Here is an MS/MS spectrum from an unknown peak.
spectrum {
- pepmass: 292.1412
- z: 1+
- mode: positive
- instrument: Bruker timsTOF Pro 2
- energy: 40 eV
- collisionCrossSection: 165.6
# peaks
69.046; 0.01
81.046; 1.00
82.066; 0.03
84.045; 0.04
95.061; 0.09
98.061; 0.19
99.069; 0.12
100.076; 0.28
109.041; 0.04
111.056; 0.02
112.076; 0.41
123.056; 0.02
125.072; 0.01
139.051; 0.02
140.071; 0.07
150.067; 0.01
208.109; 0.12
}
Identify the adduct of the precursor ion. [M+H]+
Single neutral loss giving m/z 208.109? C3H4N2O
Suggest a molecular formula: C13H17N5O3
Structural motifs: amide, morpholine, pyrazole
Structure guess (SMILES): Cc1noc(C2C(C)OCCN2C(=O)Cn2cccn2)n1
